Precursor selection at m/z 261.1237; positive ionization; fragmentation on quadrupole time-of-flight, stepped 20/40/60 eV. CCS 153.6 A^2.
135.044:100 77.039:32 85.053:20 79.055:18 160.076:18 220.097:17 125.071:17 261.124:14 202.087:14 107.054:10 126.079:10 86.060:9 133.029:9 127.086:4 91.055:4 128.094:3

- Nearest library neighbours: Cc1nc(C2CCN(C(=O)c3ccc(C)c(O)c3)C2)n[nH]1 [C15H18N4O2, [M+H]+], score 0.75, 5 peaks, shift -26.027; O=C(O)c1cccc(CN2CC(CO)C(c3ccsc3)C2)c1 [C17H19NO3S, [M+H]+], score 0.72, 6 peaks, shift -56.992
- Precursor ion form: [M+H]+
- Provide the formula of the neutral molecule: C14H16N2O3
- Looking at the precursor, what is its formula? C14H17N2O3+
- Can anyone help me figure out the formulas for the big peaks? 135.044 C8H7O2+, 79.055 C6H7+, 77.039 C6H5+
- Structural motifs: carboxylic acid, benzene ring
- Record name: 2-{[(3,5-dimethyl-1,2-oxazol-4-yl)(methyl)amino]methyl}benzoic acid
- Predicted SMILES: Cc1noc(C)c1N(C)Cc1ccccc1C(=O)O
